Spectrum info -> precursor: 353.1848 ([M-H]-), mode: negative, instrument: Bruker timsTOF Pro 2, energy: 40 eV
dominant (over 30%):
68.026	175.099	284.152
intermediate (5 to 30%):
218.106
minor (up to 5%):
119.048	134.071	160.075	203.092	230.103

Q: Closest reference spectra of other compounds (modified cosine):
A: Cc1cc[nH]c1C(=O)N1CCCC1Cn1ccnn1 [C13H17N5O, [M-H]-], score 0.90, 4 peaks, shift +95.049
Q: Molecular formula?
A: C17H22N8O
Q: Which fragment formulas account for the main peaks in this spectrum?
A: 284.152 C15H18N5O-; 218.106 C10H12N5O-; 175.099 C9H11N4-; 134.071 C7H8N3-; 68.026 C2H2N3-
Q: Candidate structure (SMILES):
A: Cc1nn(C)c(C)c1-c1cc(C(=O)N2CCCC2Cn2cncn2)[nH]n1
